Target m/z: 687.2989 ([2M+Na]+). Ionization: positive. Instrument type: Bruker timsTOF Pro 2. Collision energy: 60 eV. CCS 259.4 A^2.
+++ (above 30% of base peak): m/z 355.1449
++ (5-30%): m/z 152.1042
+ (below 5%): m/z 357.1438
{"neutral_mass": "332.1558", "formula": "C18H24N2O2S", "smiles": "CCOC1CCN(C(=O)NC(C)c2csc3ccccc23)CC1"}
